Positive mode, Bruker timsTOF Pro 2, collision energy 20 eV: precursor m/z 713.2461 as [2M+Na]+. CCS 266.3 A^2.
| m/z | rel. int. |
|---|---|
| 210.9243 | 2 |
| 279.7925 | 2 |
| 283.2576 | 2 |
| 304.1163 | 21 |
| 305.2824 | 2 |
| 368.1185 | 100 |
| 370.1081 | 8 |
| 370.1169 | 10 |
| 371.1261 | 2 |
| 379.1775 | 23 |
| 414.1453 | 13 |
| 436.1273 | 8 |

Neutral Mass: 345.1278
Formula: C15H24ClN3O2S
